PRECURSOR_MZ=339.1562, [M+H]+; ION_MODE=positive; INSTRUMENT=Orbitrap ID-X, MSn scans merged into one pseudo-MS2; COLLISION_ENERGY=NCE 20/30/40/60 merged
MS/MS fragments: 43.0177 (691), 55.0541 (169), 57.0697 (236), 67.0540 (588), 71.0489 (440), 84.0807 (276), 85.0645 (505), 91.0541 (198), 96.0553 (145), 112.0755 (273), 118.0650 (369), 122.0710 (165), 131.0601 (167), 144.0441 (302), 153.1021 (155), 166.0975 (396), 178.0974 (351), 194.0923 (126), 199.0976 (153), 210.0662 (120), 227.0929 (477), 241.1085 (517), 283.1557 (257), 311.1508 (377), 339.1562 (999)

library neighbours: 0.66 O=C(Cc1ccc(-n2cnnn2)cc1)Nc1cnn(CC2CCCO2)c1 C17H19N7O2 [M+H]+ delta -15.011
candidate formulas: C17H18N6O2 (-0.6 ppm), C9H20ClFN10O (-1.4 ppm), C12H18F4N6O (+3.3 ppm); 27 CHNOPSFCl formulas within 5 ppm
formula: C17H18N6O2
fragments: 166.0975 C8H12N3O+; 85.0645 C5H9O+; 71.0489 C4H7O+; 67.0540 C5H7+; 43.0177 C2H3O+
diagnostic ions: 57.0697 = butyl cation
groups: amide, benzene ring, pyrazole
smiles: O=C(Nc1cnn(CC2CCCO2)c1)c1cn(-c2ccccc2)nn1
